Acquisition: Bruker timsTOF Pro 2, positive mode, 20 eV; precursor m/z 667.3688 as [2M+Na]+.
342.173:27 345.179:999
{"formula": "C17H26N2O4", "fragments": "345.179 C17H26N2NaO4+", "rdbe": "6"}
